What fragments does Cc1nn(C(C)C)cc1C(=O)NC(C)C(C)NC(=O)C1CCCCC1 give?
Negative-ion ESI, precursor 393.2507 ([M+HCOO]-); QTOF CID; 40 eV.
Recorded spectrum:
Minor [up to 5%]: 123.0927 [C7H11N2-] 180.1383 [C11H18NO-] 220.1458 [C12H18N3O-] | Intermediate [5 to 30%]: 126.0920 [C7H12NO-] 166.0984 [C8H12N3O-] | Dominant [over 30%]: 237.1716 [C12H21N4O-] 347.2439 [C19H31N4O2-]
